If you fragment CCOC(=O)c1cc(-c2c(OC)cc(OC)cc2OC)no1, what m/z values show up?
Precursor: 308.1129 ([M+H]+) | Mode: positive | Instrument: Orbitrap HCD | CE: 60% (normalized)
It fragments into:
dominant, above 30% of base peak: 176.034 / 191.058 [C10H9NO3+] / 206.081 [C11H12NO3+]. intermediate, 5-30%: 55.018 [C3H3O+] / 91.054 [C7H7+] / 125.059 [C7H9O2+] / 148.039 / 162.055.
